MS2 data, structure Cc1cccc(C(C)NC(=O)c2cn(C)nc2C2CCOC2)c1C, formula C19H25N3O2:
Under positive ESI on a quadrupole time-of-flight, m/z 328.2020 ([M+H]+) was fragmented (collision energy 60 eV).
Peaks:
79.055: 13
91.055: 52 C7H7+
92.050: 16 C6H6N+
95.061: 13 C5H7N2+
105.070: 91 C8H9+
115.055: 41 C9H7+
117.070: 44 C9H9+
118.078: 31 C9H10+
123.056: 19 C6H7N2O+
131.086: 54 C10H11+
133.077: 20 C8H9N2+
133.102: 100 C10H13+
Collision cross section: 180.9
